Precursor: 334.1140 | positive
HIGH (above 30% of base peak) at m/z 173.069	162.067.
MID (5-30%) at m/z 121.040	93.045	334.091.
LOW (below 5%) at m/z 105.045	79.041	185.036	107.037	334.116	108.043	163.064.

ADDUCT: [M+Na]+
FORMULA: C15H16F3N3O
PRECURSOR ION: C15H16F3N3NaO+
GROUPS: amide, aniline nitrogen, benzene ring, trifluoromethyl
SMILES: CN(C)C(=O)c1ccc(CNc2ccc(C(F)(F)F)cc2)[nH]1
INSTRUMENT: Bruker timsTOF Pro 2
COLLISION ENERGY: stepped 20/40/60 eV
CCS: 168.3
